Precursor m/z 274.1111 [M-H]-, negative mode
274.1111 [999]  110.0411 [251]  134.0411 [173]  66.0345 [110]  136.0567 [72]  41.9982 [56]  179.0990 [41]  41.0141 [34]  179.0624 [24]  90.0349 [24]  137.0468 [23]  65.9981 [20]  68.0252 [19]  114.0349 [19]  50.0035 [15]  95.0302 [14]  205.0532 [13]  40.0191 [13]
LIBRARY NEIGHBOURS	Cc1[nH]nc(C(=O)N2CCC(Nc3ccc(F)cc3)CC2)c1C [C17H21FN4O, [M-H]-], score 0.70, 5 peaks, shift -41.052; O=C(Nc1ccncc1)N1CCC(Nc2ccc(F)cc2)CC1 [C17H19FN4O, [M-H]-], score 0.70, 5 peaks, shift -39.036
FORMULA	C13H14FN5O
PRECURSOR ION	C13H13FN5O-
DIAGNOSTIC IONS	41.9982 = cyanate
RDBE	9
SMILES	O=C(c1cn[nH]n1)N1CCN(c2ccc(F)cc2)CC1
NAME	1-(4-fluorophenyl)-4-(1H-1,2,3-triazole-4-carbonyl)piperazine
INSTRUMENT	Orbitrap ID-X, MSn scans merged into one pseudo-MS2
COLLISION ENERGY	stepped or merged NCE 20/40/45/60
